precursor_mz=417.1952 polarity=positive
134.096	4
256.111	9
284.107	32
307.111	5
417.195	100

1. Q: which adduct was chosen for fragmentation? [M+H]+
2. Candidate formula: C21H28N4O3S
3. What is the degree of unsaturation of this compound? 10
4. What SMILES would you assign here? CC(C)n1cnc(S(=O)(=O)N2CCC(C(=O)N3CCc4ccccc4C3)CC2)c1
5. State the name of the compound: 2-(1-{[1-(PROPAN-2-YL)-1H-IMIDAZOL-4-YL]SULFONYL}PIPERIDINE-4-CARBONYL)-1,2,3,4-TETRAHYDROISOQUINOLINE
6. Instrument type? Orbitrap ID-X
7. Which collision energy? NCE 20
